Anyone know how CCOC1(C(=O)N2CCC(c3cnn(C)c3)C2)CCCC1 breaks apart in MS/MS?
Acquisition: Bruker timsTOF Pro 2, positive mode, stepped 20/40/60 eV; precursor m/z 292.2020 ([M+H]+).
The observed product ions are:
246.161 100
135.093 43
178.098 34
152.119 15
218.166 11
113.097 10
85.066 8
CCS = 170.9
